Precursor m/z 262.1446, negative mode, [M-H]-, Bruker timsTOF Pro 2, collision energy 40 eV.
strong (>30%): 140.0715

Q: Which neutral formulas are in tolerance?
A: C13H23F2NS (-0.2 ppm), C15H21NO3 (-1.0 ppm), C8H18FN7O2 (+4.8 ppm), C11H17N7O (+9.2 ppm); 9 CHNOPSFCl formulas within 10 ppm
Q: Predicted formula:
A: C15H21NO3
Q: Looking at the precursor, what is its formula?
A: C15H20NO3-
Q: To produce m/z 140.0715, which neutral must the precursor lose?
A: C8H10O
Q: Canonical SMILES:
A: O=C(O)C1CC2CCC1N2C(=O)CC1=CCCCC1
